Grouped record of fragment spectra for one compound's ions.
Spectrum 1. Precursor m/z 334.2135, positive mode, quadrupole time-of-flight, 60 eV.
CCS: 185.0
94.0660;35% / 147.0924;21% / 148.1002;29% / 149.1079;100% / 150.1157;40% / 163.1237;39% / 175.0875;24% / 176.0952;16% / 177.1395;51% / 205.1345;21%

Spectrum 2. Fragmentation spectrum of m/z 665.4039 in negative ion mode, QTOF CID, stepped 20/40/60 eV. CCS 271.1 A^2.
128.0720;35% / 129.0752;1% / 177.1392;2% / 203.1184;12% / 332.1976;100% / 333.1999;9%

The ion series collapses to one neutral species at 333.2062 from 334.2135 as [M+H]+; 333.2056 from 665.4039 as [2M-H]-.
Elemental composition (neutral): C18H27N3O3. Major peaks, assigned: from the [M+H]+ precursor, 177.1395 C11H17N2+; 163.1237 C10H15N2+; 150.1157 C9H14N2+; 149.1079 C9H13N2+; 94.0660 C6H8N+. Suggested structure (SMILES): CCC(C)c1nc(C)c(CC(=O)N2CCC(C)(C(=O)O)C2)c(C)n1.
